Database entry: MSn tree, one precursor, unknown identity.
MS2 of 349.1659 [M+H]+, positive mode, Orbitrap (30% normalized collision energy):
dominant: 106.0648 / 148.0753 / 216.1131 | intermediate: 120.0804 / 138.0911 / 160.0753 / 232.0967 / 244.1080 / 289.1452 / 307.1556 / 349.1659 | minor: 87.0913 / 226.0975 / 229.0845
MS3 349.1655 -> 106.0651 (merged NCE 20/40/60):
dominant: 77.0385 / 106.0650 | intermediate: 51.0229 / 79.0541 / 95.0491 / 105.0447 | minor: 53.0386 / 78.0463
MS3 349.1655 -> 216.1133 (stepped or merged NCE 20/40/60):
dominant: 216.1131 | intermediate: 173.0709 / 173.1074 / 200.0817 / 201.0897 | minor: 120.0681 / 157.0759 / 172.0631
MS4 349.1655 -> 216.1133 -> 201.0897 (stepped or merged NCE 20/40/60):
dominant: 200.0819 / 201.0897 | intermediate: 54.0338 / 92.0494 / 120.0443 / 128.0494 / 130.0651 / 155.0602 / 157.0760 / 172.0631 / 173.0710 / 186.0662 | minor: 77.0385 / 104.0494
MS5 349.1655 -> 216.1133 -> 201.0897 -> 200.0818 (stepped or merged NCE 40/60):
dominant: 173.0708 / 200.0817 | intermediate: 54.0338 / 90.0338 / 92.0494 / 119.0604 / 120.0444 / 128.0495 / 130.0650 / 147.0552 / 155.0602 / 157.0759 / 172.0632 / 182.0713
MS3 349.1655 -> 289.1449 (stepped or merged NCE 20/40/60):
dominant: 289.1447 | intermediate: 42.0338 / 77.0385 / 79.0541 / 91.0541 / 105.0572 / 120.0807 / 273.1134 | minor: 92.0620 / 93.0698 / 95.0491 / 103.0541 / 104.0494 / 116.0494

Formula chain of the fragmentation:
C20H21N4O2+ -(C13H13N3O2)-> C7H8N+
C20H21N4O2+ -(C8H7NO)-> C12H14N3O+ -(CH3)-> C11H11N3O+ -(H)-> C11H10N3O+
C20H21N4O2+ -(C2H4O2)-> C18H17N4+
What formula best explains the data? C20H20N4O2
So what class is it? Organoheterocyclic compounds > Pyrrolidines > Phenylpyrrolidines
Inferred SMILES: CN(C)c1cccc(-c2nc(C3CC(=O)N(c4ccccc4)C3)no2)c1
